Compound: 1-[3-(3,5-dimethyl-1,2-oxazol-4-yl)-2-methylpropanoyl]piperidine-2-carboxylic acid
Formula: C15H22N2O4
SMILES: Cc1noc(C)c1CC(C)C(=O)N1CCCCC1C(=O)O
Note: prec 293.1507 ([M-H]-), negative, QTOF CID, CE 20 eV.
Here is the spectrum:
strong (>30%): 293.1506 [C15H21N2O4-] 128.0713 [C6H10NO2-]
medium (5-30%): 164.0714 [C9H10NO2-] 140.1077 [C8H14NO-] 208.1344 [C12H18NO2-] 249.1603 [C14H21N2O2-]
Collision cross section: 170.5
